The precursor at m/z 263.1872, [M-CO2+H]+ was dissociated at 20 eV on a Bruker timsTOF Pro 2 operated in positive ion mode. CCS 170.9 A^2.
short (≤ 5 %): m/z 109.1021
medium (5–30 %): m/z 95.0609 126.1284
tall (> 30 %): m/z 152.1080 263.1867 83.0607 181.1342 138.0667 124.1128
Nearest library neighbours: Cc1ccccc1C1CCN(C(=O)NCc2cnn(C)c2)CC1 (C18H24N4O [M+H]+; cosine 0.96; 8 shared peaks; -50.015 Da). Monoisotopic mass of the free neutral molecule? 306.1692. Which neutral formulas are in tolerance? C15H22N4O3 (+1.8 ppm), C15H30O2S2 (+3.4 ppm), C14H27ClN2O3 (-4.1 ppm), C15H22F4N2 (-7.1 ppm), C13H21F3N4O (+9.8 ppm); 16 CHNOPSFCl formulas within 10 ppm. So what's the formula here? C15H22N4O3. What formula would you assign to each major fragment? 181.1342 C10H17N2O+, 152.1080 C9H14NO+, 83.0607 C4H7N2+. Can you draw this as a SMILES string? Cn1nccc1C(=O)NC1CC(N(CC(=O)O)CC2CC2)C1.
